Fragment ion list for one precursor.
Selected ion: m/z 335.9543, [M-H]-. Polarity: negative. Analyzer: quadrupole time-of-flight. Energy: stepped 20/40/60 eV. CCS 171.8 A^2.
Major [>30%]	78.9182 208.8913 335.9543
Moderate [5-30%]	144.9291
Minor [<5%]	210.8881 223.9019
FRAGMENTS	223.9019 C4H3BrNO3S-, 208.8913 C4H2BrO3S-, 144.9291 C4H2BrO-, 78.9182 Br-
FORMULA	C10H12BrNO5S
SMILES	CC1(C(=O)O)CCCN1S(=O)(=O)c1ccc(Br)o1
